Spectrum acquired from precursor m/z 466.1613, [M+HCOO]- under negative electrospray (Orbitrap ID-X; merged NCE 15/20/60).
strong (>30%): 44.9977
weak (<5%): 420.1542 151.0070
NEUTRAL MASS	421.1629
FORMULA	C18H24ClN7O3
RDBE	10
SMILES	CCOC(=O)CCNC(=O)N1CCN(Cc2nnnn2-c2ccc(Cl)cc2)CC1
